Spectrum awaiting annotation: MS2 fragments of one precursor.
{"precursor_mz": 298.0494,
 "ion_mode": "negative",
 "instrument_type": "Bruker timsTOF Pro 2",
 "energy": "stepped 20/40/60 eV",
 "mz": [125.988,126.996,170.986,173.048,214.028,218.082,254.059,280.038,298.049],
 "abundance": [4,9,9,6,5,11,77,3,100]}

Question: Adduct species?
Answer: [M-H]-
Question: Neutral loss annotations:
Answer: CO2 (carbon dioxide) to 254.059
Question: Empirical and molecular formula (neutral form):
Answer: C13H14ClNO5
Question: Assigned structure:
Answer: O=C(O)CC1CN(C(=O)c2cc(O)ccc2Cl)CCO1
